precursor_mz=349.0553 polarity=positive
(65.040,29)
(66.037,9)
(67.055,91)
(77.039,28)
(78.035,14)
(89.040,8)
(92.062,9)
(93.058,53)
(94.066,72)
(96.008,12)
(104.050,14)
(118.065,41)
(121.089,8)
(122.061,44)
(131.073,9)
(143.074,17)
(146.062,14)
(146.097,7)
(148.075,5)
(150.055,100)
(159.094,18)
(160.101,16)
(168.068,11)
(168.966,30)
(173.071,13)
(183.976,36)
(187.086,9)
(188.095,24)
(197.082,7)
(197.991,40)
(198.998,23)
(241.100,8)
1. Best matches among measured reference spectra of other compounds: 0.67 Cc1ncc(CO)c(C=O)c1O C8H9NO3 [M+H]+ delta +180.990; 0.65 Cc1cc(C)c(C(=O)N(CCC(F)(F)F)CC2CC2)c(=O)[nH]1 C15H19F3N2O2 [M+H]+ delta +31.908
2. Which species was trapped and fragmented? [M+H]+
3. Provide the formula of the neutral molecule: C16H17BrN2O2
4. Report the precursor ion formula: C16H18BrN2O2+
5. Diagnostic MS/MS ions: 77.039 = phenyl
6. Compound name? N-(4-bromo-2-methylphenyl)-2-(cyclopropylmethyl)-N-methyl-1,3-oxazole-4-carboxamide
7. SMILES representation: Cc1cc(Br)ccc1N(C)C(=O)c1coc(CC2CC2)n1
8. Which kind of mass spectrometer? Bruker timsTOF Pro 2
9. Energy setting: 60 eV
10. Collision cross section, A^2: 174.5
